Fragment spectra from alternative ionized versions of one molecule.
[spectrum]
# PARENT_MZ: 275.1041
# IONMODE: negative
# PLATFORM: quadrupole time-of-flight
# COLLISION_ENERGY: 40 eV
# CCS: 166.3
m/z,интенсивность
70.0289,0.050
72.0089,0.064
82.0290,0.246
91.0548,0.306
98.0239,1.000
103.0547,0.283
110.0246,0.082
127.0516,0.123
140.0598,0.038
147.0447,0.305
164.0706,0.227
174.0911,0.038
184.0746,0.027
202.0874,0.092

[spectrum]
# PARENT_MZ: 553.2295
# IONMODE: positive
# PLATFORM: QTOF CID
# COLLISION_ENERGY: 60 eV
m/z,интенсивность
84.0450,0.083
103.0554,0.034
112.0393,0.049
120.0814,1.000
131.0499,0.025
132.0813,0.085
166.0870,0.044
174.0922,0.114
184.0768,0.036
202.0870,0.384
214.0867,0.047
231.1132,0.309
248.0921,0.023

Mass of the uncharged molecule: 276.1114 from 275.1041 as [M-H]-; 276.1111 from 553.2295 as [2M+H]+.
1. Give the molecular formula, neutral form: C14H16N2O4
2. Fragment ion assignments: from the [M-H]- precursor, 147.0447 C9H7O2-; 103.0547 C8H7-; 98.0239 C4H4NO2-; 91.0548 C7H7-; 82.0290 C4H4NO-
3. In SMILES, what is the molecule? O=C1CC(C(=O)NC(Cc2ccccc2)C(=O)O)CN1
